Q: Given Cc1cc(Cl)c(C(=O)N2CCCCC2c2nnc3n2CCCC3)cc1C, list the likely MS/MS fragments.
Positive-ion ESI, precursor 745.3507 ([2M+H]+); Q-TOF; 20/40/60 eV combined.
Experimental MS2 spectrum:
strong (>30%): 373.179
medium (5-30%): 167.026 290.106
weak (<5%): 250.101 124.086
CCS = 277.6
